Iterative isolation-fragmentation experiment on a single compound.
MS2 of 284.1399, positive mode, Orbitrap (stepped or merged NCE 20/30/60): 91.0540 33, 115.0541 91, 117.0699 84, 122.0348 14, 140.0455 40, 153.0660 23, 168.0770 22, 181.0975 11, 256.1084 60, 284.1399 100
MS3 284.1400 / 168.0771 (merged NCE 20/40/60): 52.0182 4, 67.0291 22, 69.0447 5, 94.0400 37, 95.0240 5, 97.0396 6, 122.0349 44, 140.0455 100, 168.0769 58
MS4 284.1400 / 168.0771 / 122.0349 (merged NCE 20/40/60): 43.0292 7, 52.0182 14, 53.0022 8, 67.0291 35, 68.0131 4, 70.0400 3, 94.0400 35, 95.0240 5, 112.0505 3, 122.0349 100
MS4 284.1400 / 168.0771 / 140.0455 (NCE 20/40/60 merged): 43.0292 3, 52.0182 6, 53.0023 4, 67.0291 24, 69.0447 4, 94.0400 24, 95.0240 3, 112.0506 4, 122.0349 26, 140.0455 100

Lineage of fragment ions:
C16H18N3O2+, minus C9H8 gives C7H10N3O2+, minus C2H6O gives C5H4N3O+
C16H18N3O2+, minus C9H8 gives C7H10N3O2+, minus C2H4 gives C5H6N3O2+
- Anyone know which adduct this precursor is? [M+H]+
- Empirical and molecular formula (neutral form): C16H17N3O2
- Identify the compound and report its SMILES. O=C(OCC)c1cnc(NC2(c3ccccc3)CC2)nc1
